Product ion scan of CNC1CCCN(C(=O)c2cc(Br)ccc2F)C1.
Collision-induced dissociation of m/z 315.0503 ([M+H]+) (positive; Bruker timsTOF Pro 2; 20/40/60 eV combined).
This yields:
94.022 65 C6H3F+
172.940 253 C6H3BrF+
200.936 999 C7H3BrFO+
284.009 400 C12H12BrFNO+
315.051 242 C13H17BrFN2O+
